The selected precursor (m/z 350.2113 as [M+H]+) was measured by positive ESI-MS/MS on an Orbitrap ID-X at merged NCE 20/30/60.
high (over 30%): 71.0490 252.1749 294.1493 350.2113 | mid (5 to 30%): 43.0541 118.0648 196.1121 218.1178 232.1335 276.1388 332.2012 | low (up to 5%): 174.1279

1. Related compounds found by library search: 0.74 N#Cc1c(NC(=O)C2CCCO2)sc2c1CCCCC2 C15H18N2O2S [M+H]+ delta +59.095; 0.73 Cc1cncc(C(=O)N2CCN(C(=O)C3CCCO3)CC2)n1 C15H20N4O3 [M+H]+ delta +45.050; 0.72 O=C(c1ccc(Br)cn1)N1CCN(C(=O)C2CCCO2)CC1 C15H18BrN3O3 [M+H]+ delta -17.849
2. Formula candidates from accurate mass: C15H28F5NO2 (0.0 ppm), C23H27NO2 (-0.4 ppm), C15H31N3O4S (+1.4 ppm); 14 CHNOPSFCl formulas within 5 ppm
3. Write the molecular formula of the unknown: C23H27NO2
4. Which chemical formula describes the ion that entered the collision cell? C23H28NO2+
5. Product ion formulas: 332.2012 C23H26NO+, 294.1493 C19H20NO2+, 276.1388 C19H18NO+, 252.1749 C18H22N+, 196.1121 C14H14N+, 118.0648 C8H8N+, 71.0490 C4H7O+, 43.0541 C3H7+
6. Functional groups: amide, benzene ring
7. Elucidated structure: CC1(c2ccccc2)CC(C)(C)N(C(=O)C2CCCO2)c2ccccc21
